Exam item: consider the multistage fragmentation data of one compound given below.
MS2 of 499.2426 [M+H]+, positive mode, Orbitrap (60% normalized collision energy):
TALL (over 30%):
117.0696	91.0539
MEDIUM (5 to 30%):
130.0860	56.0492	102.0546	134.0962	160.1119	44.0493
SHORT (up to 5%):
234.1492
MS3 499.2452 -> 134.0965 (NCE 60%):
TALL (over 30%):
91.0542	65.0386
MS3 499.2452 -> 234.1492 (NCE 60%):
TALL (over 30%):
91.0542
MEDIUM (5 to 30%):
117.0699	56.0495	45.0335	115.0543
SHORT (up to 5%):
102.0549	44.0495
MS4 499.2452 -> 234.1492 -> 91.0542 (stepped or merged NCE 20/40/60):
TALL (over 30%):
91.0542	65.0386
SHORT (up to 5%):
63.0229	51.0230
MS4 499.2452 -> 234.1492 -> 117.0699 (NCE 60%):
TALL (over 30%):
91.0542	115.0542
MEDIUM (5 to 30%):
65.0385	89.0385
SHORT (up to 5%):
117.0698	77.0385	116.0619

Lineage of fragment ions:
C27H35N2O7+ -(C18H23NO7)-> C9H12N+
C27H35N2O7+ -(C13H15NO5)-> C14H20NO2+ -(C7H13NO2)-> C7H7+
C27H35N2O7+ -(C13H15NO5)-> C14H20NO2+ -(C5H11NO2)-> C9H9+
Question: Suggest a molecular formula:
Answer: C27H34N2O7
Question: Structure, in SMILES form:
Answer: CCOC(=O)C(CCc1ccccc1)NC(C)C(=O)N1Cc2cc(OC)c(OC)cc2CC1C(=O)O
Question: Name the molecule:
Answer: Moexipril
